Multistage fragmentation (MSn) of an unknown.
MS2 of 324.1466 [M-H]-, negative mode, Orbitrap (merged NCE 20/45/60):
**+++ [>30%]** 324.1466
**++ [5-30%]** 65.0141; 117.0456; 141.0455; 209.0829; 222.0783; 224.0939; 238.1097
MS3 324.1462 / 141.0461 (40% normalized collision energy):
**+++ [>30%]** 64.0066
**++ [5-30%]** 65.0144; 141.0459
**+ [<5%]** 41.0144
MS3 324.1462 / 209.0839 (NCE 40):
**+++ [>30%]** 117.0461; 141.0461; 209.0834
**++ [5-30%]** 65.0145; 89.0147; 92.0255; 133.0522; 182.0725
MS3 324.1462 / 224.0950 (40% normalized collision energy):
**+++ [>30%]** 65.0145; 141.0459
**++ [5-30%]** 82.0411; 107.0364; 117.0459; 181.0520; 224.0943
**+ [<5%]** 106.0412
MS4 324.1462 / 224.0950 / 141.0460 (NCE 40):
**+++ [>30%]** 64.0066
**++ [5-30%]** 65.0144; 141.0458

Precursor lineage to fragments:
C17H18N5O2-, minus C5H9NO2 gives C12H9N4-
C17H18N5O2-, minus C5H8O2 gives C12H10N5-
formula: C17H19N5O2
smiles: Cc1nc(NCC2(O)CCOC2)c2cnn(-c3ccccc3)c2n1
